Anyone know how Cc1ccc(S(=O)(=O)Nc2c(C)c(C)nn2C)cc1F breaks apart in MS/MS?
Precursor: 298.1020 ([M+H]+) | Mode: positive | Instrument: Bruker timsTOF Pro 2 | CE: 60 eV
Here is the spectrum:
80.050 4 C5H6N+
83.061 19
95.061 2 C5H7N2+
97.077 12 C5H9N2+
107.061 11 C6H7N2+
124.087 100 C6H10N3+
CCS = 164.5
